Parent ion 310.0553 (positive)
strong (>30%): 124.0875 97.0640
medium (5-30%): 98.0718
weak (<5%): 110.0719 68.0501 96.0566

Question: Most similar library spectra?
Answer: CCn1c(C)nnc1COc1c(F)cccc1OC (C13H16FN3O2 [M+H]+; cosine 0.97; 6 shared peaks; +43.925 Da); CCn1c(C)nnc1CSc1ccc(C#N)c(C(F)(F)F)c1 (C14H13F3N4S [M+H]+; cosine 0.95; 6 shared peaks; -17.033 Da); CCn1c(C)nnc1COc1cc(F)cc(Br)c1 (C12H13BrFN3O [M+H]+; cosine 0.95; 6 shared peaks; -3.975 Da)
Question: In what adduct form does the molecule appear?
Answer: [M+H]+
Question: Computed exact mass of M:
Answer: 309.0477
Question: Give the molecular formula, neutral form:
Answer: C13H16BrN3O
Question: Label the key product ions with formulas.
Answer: 124.0875 C6H10N3+; 110.0719 C5H8N3+; 98.0718 C4H8N3+
Question: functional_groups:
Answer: benzene ring; aryl bromide
Question: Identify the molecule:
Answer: 3-[(4-bromo-2-methylphenoxy)methyl]-4-ethyl-5-methyl-4H-1,2,4-triazole
Question: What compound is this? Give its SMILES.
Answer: CCn1c(C)nnc1COc1ccc(Br)cc1C
Question: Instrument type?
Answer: Bruker timsTOF Pro 2
Question: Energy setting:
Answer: 60 eV
Question: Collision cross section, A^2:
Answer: 167.3
